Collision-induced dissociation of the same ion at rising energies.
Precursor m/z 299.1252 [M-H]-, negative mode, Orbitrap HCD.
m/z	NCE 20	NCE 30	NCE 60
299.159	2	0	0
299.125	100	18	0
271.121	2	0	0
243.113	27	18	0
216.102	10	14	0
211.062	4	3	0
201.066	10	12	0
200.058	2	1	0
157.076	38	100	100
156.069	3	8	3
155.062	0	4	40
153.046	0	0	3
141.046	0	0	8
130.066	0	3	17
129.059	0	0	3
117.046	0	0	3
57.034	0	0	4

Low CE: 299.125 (C14H15N6O2-) most intense. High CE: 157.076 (C10H9N2-) most intense.
- What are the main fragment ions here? 216.102 C13H14NO2-; 157.076 C10H9N2-; 155.062 C10H7N2-; 130.066 C9H8N-
- Top-ranked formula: C14H16N6O2
- Which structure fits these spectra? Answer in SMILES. CC1=C(C(=O)OC(C)C)C(c2cccnc2)n2nnnc2N1
